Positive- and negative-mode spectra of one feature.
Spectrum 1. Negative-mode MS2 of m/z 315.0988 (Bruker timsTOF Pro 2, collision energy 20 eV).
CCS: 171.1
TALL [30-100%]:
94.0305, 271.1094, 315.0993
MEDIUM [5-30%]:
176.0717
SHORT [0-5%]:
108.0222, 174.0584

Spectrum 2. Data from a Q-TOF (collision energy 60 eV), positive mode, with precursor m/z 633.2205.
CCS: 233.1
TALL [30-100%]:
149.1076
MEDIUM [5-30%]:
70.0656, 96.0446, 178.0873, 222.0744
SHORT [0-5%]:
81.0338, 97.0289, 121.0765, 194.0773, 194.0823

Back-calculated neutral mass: 316.1061 from 315.0988 as [M-H]-, 316.1066 from 633.2205 as [2M+H]+.
Formula	C16H16N2O5
Fragments	from the [2M+H]+ precursor, 222.0744 C11H12NO4+; 194.0823 C10H12NO3+; 178.0873 C10H12NO2+; 96.0446 C5H6NO+; 70.0656 C4H8N+
Smiles	c1(C(=O)N2CCCC2C(=O)O)ccc(Cn2ccccc2=O)o1
